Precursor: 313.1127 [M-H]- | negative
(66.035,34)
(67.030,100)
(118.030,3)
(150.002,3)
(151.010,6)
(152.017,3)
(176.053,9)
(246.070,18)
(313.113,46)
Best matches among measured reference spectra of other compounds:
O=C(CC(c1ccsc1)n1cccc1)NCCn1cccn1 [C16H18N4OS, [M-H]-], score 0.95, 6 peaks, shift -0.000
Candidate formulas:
C16H18N4OS (-0.5 ppm), C16H24ClO2P (-0.9 ppm), C14H20FN2O3P (+1.3 ppm); 23 CHNOPSFCl formulas within 5 ppm
Molecular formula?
C16H18N4OS
Seeing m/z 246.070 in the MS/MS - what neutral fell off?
C4H5N
Identified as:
EiM08-39310
Propose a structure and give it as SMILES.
O=C(CC(c1ccsc1)n1cccc1)NCCn1ccnc1
Instrument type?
Orbitrap ID-X, MSn scans merged into one pseudo-MS2
Energy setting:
merged NCE 20/30/40/60
